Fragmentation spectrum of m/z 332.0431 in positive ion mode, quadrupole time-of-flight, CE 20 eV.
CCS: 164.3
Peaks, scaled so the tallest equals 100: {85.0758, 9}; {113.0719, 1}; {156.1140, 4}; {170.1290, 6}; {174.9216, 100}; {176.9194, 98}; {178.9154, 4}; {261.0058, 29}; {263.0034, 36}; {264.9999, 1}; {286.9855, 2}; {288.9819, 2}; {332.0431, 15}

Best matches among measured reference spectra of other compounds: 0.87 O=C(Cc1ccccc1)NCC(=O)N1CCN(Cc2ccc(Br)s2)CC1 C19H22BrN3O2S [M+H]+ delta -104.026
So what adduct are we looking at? [M+H]+
From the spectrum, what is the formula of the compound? C12H18BrN3OS
Peak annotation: 261.0058 C9H14BrN2S+; 174.9216 C5H4BrS+; 170.1290 C8H16N3O+; 156.1140 C7H14N3O+; 85.0758 C4H9N2+
Enter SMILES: CCNC(=O)N1CCC(NCc2sccc2Br)C1
